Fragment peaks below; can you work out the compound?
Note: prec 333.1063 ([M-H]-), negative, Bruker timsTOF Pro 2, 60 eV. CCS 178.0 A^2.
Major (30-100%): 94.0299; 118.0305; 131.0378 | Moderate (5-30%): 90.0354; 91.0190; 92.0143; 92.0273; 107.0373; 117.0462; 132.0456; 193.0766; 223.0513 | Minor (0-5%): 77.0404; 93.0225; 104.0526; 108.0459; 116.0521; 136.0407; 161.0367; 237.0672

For [M-H]- the neutral molecule weighs 333.1063 + 1.0073 = 334.1136.
Tolerance 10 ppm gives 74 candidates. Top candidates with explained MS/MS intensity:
C17H16F2N2O3 +2.0 ppm, 100%
C13H15FN8S +3.4 ppm, 100%
C20H15FN2O2 +5.4 ppm, 100%
On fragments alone C17H16F2N2O3 and C13H15FN8S are a draw. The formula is C17H16F2N2O3 (+2.0 ppm, RDBE 10).
Here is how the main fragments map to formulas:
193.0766 C13H9N2-, loss of C4H6F2O3
131.0378 C8H5NO-, loss of C9H10F2NO2
94.0299 C5H4NO-, loss of C12H11F2NO2
92.0143 C5H2NO-, loss of C12H13F2NO2
90.0354 C6H4N-, loss of C11H11F2NO3
Candidate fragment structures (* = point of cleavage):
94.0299 *Oc1cccc(*)n1
92.0143 *Oc1cccc(*)n1
Match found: C17H16F2N2O3 / O=C(NC1(c2ccccc2)COC1)c1cccc(OCC(F)F)n1
